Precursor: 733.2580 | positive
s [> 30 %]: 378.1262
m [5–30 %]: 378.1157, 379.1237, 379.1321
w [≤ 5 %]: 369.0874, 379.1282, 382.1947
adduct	[2M+Na]+
neutral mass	355.1332
formula	C19H18FN3O3
rdbe	12
instrument	Bruker timsTOF Pro 2
collision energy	40 eV
ccs	276.4
